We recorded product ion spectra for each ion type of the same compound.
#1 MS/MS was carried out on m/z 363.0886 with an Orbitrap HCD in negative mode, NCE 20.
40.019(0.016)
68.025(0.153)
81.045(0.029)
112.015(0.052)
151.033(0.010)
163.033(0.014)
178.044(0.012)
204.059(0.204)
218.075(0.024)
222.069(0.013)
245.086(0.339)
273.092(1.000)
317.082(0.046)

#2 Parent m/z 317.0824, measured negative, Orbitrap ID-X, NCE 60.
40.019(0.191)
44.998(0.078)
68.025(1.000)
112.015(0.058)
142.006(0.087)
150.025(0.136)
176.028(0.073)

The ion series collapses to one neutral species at 318.0904 from 363.0886 as [M+HCOO]-; 318.0897 from 317.0824 as [M-H]-.
{"formula": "C13H14N6O2S", "fragments": "from the [M-H]- precursor, 176.028 C8H6N3S-; 150.025 C7H6N2S-; 68.025 C2H2N3-; 44.998 CHO2-; 40.019 C2H2N-", "smiles": "c1c(C(=O)O)nnn1CCNc1ncnc2sc(CC)cc12"}
